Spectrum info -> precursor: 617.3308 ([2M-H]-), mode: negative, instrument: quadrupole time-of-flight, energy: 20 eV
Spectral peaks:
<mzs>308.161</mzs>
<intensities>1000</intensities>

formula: C15H23N3O4
